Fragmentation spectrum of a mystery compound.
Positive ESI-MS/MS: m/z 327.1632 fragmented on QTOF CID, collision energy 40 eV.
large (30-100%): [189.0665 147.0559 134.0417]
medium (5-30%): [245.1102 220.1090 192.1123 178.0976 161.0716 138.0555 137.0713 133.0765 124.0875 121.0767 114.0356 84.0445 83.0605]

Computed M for [M+H]+: 327.1632 - 1.0073 = 326.1559
Of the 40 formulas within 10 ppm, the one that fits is C15H20F2N4O2 (+1.5 ppm, RDBE 7).
Explained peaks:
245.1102 C11H15F2N2O2+, loss of C4H6N2
192.1123 C10H14N3O+, loss of C5H7F2NO
189.0665 C10H9N2O2+, loss of C5H12F2N2
138.0555 C7H8NO2+, loss of C8H13F2N3
137.0713 C7H9N2O+, loss of C8H12F2N2O
134.0417 C5H6F2NO+, loss of C10H15N3O
133.0765 C8H9N2+, loss of C7H12F2N2O2
84.0445 C4H6NO+, loss of C11H15F2N3O
83.0605 C4H7N2+, loss of C11H14F2N2O2
The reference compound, CN1C(=O)CCC(C(=O)N2CCC(F)(F)C2)C1c1ccnn1C, has the formula C15H20F2N4O2.
Stereo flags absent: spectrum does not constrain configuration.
